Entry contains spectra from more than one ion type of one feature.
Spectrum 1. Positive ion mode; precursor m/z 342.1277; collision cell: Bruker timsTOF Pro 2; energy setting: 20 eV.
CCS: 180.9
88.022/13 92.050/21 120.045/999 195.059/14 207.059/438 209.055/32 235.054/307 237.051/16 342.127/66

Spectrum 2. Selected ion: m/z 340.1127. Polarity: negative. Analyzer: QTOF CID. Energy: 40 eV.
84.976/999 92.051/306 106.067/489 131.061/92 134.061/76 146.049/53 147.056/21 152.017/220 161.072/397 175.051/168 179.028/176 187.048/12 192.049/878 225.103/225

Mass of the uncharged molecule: 341.1204 from 342.1277 as [M+H]+; 341.1200 from 340.1127 as [M-H]-.
Q: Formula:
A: C18H19N3O2S
Q: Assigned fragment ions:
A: from the [M-H]- precursor, 192.049 C10H10NOS-, 161.072 C9H9N2O-, 106.067 C7H8N-, 92.051 C6H6N-, 84.976 C3HOS-
Q: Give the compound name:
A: N-(3-methylphenyl)-3-(6-methylpyridine-3-carbonyl)-1,3-thiazolidine-4-carboxamide
Q: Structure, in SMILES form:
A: c1(C(=O)N2CSCC2C(=O)Nc2cccc(C)c2)ccc(C)nc1
